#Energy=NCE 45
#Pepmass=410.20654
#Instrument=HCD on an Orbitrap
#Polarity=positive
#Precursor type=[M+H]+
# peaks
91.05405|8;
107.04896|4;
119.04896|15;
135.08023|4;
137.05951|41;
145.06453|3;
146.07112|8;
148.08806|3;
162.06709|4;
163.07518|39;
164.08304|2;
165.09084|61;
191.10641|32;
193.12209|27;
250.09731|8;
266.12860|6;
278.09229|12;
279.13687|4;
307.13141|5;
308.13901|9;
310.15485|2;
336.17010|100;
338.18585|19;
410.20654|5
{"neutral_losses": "C3H6O2 (C3H6O2 (methyl acetate or propionic acid)) to 336.17010", "formula": "C23H27N3O4", "groups": "ester; aniline nitrogen; benzene ring; pyrimidine", "smiles": "CCOC(=O)c1nc(NCCc2ccc(OCC)c(OCC)c2)c2ccccc2n1"}
